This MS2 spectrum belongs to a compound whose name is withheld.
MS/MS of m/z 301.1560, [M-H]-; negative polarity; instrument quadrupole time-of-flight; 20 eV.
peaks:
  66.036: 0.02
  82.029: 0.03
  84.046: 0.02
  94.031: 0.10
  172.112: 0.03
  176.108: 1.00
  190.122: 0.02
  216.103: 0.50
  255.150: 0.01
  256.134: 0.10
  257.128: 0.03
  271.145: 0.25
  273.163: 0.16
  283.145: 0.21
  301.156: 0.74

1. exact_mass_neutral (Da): 302.1630
2. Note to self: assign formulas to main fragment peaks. 271.145 C16H19N2O2-; 216.103 C13H14NO2-; 176.108 C11H14NO-
3. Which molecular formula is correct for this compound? C17H22N2O3
4. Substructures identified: amide, alcohol, benzene ring, alkyne
5. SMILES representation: CC(C)(C)c1ccc(C(=O)NCC(=O)NCC#CCO)cc1
